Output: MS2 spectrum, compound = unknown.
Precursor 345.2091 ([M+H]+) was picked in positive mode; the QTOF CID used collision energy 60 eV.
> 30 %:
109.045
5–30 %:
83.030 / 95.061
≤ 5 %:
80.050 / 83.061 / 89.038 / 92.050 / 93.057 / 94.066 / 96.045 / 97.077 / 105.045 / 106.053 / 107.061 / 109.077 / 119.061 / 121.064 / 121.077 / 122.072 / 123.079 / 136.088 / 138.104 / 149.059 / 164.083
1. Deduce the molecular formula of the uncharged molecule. C19H25FN4O
2. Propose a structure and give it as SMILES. CC(CCc1ccccc1F)NC1CC(=O)N(C)C1c1ccnn1C
